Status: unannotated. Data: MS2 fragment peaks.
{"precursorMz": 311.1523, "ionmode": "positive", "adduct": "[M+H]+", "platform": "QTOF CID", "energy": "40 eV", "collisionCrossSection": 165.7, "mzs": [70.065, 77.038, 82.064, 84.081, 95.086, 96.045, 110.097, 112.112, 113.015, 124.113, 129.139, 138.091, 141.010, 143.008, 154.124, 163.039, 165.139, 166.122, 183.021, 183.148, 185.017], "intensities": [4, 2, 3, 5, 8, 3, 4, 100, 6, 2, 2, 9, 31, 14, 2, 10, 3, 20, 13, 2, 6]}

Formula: C16H23ClN2O2
Smiles: CC(N)C1CCCN(C(=O)CCOc2ccccc2Cl)C1
